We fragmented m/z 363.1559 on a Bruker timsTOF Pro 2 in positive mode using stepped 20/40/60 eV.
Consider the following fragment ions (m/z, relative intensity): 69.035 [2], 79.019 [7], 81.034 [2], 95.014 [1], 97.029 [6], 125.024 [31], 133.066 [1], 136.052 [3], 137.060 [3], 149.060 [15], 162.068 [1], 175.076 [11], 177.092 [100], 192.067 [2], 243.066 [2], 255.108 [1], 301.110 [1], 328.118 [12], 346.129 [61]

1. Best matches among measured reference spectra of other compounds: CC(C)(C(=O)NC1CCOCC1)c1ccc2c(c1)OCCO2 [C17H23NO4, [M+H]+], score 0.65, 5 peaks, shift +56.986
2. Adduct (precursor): [M+NH4]+
3. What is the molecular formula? C18H19NO6
4. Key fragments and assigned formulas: 346.129 C18H20NO6+; 328.118 C18H18NO5+; 177.092 C11H13O2+; 149.060 C9H9O2+; 125.024 C6H5O3+
5. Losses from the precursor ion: H3N (ammonia from the adduct) to 346.129
6. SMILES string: CC(C)(C(=O)NCc1ccc(C(=O)O)o1)c1ccc2c(c1)OCCO2
